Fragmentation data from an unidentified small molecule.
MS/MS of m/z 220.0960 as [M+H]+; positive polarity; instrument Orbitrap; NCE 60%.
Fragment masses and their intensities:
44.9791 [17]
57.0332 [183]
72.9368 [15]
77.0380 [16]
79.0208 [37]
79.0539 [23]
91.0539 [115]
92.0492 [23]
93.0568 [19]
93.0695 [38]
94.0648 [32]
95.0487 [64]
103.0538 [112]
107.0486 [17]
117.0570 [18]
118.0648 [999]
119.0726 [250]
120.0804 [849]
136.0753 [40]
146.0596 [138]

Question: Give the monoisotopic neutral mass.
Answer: 219.0895
Question: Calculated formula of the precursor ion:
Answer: C12H14NO3+
Question: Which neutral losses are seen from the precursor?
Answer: C3H6O2 (C3H6O2 (methyl acetate or propionic acid)) to 146.0596
Question: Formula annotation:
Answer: C12H13NO3
Question: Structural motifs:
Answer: carboxylic acid; amide; benzene ring
Question: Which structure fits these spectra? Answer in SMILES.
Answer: CCC(=O)N1CCc2cc(C(=O)O)ccc21
